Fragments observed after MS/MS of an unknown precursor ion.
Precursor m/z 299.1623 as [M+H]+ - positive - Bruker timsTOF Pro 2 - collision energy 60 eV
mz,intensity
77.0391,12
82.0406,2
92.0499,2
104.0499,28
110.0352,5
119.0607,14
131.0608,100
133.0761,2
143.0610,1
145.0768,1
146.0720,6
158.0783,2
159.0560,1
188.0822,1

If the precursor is [M+H]+, then M = 299.1623 - 1.0073 = 298.1550 Da.
Tolerance 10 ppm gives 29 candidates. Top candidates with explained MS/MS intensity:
C12H19FN6O2 -1.1 ppm, 97%
C15H18N6O +2.7 ppm, 99%
C13H23N4O2P -2.8 ppm, 97%
C12H22N6OS -8.6 ppm, 97%
Fragment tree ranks C15H18N6O first (+2.7 ppm, RDBE 10).
Assigned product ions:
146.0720 C8H8N3+, loss of C7H11N3O
131.0608 C8H7N2+, loss of C7H12N4O
119.0607 C7H7N2+, loss of C8H12N4O
110.0352 C4H4N3O+, loss of C11H15N3
77.0391 C6H5+, loss of C9H14N6O; phenyl
Observed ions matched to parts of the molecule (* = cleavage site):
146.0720 *NCc1nc2ccccc2n1*
131.0608 *Cc1nc2ccccc2n1*
119.0607 *c1nc2ccccc2n1*
110.0352 *C(=O)Cn1cncn1
Compound: CC(C)n1c(CNC(=O)Cn2cncn2)nc2ccccc21; Formula: C15H18N6O
